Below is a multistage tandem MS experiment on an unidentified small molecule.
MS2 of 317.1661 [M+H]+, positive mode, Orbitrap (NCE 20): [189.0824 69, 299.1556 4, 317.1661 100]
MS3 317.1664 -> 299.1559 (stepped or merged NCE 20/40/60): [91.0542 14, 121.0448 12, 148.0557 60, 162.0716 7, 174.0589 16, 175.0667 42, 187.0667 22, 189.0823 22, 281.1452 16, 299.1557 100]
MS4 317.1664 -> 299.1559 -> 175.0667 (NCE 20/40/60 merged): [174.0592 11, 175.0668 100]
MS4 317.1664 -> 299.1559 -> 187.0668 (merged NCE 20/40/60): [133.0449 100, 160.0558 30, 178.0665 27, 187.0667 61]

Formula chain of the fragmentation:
C18H22FN2O2+ -(H2O)-> C18H20FN2O+ -(C8H12O)-> C10H8FN2+
C18H22FN2O2+ -(H2O)-> C18H20FN2O+ -(C7H12O)-> C11H8FN2+
{"formula": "C18H21FN2O2", "smiles": "c1ccc2c(c1F)C(CC(O)C1CCC(O)CC1)n1cncc1-2"}
